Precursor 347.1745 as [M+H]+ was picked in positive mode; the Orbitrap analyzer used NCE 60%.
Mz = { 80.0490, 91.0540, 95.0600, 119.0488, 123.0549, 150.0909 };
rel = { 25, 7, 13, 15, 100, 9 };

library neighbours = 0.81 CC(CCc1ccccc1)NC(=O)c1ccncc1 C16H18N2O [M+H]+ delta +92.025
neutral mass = 346.1681
candidate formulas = C22H22N2O2 (-2.6 ppm), C15H27FN4S2 (+3.2 ppm), C14H24ClFN6O (-3.4 ppm); 26 CHNOPSFCl formulas within 5 ppm
formula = C22H22N2O2
smiles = CCOc1ccc(C(Cc2ccccc2)NC(=O)c2ccncc2)cc1
